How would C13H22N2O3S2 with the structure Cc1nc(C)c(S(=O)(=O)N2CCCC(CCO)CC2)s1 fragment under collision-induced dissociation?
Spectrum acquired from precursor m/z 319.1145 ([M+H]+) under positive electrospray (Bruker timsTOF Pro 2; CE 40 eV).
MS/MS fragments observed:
319.1155 24, 175.9842 100, 124.1128 12, 114.0376 43, 113.0300 39, 112.0222 29, 96.0813 11, 70.9957 13
